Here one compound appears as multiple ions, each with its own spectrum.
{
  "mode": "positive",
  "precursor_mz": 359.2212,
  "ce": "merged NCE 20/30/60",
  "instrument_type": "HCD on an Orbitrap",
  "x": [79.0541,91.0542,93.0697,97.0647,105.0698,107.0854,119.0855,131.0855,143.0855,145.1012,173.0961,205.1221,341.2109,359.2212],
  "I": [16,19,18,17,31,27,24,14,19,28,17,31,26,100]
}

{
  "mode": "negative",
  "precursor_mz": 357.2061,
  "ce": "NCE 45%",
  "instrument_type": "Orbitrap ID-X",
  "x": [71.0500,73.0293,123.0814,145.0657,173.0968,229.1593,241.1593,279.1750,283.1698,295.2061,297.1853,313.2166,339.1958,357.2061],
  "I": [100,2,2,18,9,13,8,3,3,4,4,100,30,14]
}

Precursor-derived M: 358.2139 from 359.2212 as [M+H]+, 358.2134 from 357.2061 as [M-H]-.
- Best-fit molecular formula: C22H30O4
- Which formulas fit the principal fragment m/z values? from the [M-H]- precursor, 339.1958 C22H27O3-, 313.2166 C21H29O2-, 229.1593 C16H21O-, 145.0657 C10H9O-, 71.0500 C4H7O-
- Candidate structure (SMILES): CC12CCC(=O)C=C1C=CC1C2CCC2(C)C1CCC2(O)CCC(=O)O
- Best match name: Canrenoic acid
